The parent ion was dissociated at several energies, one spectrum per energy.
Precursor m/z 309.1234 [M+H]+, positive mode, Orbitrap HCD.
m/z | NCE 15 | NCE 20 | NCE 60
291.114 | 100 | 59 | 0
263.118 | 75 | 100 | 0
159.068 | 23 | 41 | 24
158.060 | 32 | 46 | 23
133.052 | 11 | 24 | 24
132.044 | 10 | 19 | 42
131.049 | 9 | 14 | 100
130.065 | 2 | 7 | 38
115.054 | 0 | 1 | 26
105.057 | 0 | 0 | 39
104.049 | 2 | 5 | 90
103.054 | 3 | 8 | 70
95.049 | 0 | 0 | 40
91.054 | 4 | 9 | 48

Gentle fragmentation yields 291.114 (C18H15N2O2+) as the main ion, while stronger fragmentation makes 131.049 (C9H7O+) the main ion.
Formula: C18H16N2O3
Smiles: C#CCOc1ccccc1C=NNC(=O)C(O)c1ccccc1
